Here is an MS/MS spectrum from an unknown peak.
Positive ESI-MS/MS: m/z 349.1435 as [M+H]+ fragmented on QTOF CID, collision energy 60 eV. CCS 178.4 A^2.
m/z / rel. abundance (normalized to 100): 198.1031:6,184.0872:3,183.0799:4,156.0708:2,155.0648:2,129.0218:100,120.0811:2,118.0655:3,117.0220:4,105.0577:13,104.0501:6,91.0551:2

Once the [M+H]+ adduct is accounted for, M = 349.1435 - 1.0073 = 348.1362 Da.
10 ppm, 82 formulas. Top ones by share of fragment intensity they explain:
C15H20N6O2S -1.8 ppm, 98%
C17H21ClN4O2 +2.6 ppm, 99%
C16H21N4O3P +3.1 ppm, 99%
C15H17FN6O3 +4.6 ppm, 99%
Coverage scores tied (C17H21ClN4O2, C16H21N4O3P); formula set to C17H21ClN4O2 (+2.6 ppm, RDBE 9).
Identify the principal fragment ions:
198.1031 C12H12N3+, loss of C5H10ClNO2
129.0218 C5H6ClN2+, loss of C12H16N2O2
117.0220 C4H6ClN2+, loss of C13H16N2O2
105.0577 C7H7N+, loss of C10H15ClN3O2
104.0501 C7H6N+, loss of C10H16ClN3O2
Pretty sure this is N-[(4-chloro-1-methyl-1H-pyrazol-5-yl)methyl]-2-methyl-5-(morpholine-4-carbonyl)aniline, C17H21ClN4O2, SMILES Cc1ccc(C(=O)N2CCOCC2)cc1NCc1c(Cl)cnn1C.
